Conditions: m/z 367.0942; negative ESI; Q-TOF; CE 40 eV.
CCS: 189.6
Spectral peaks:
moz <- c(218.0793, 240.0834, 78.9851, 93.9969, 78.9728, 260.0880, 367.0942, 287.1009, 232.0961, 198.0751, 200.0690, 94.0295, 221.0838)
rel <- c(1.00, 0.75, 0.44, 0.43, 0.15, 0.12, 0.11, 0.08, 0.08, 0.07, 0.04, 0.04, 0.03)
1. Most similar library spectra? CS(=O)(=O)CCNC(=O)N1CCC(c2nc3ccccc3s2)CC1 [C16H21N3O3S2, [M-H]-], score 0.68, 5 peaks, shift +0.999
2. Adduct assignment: [M-H]-
3. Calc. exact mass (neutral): 368.1018
4. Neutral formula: C14H19F3N2O4S
5. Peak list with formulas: 240.0834 C12H12F2NO2-, 218.0793 C10H11F3NO-, 78.9851 CH3O2S-
6. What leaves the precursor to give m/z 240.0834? C2H6FNO2S
7. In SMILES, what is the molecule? CS(=O)(=O)NCc1ccc(C(=O)N2CCC(CC(F)(F)F)CC2)o1
